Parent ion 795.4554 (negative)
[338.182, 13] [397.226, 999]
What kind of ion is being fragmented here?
[2M-H]-
Which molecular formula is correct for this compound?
C22H30N4O3
Peak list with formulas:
397.226 C22H29N4O3-
What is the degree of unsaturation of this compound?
10
Instrument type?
Bruker timsTOF Pro 2
Collision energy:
20/40/60 eV combined
Collision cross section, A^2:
271.9
